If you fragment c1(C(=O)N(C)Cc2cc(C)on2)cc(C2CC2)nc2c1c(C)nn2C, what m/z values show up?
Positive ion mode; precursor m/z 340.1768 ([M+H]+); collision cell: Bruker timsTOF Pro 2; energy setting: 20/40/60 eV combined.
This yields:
116.0511 97
117.0581 60
118.0658 29
131.0631 26
142.0659 24
143.0693 47
144.0792 113
145.0784 37
159.0877 28
168.0691 22
170.0730 60
171.0802 111
172.0877 149
185.0933 31
186.1038 565
187.1112 319
214.0988 635
284.1515 22
340.1779 999
Ion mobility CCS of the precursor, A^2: 181.0
